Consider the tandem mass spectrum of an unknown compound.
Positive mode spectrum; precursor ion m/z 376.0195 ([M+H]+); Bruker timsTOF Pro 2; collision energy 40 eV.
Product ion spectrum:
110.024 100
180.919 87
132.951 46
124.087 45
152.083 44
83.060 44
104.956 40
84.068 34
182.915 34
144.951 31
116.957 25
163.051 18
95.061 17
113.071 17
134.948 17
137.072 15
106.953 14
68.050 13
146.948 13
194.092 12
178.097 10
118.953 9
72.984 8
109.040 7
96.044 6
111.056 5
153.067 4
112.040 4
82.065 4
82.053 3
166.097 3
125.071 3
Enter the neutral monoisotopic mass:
375.0114
Formula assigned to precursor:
C13H15ClN3O4S2+
Which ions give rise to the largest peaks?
180.919 C4H2ClO2S2+, 163.051 C8H7N2O2+, 152.083 C7H10N3O+, 124.087 C6H10N3+, 116.957 C4H2ClS+, 110.024 C5H4NO2+, 84.068 C4H8N2+, 83.060 C4H7N2+
Label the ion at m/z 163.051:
C8H7N2O2+
What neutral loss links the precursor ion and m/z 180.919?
C9H13N3O2
Which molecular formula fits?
C13H14ClN3O4S2
Rings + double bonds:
8
Annotated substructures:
amide, sulfonamide, piperazine, thiophene, aryl chloride
Tentative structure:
c1(Cl)ccc(S(=O)(=O)N2CCN(C(=O)c3cc(C)on3)CC2)s1
Which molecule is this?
1-[(5-chlorothiophen-2-yl)sulfonyl]-4-(5-methyl-1,2-oxazole-3-carbonyl)piperazine
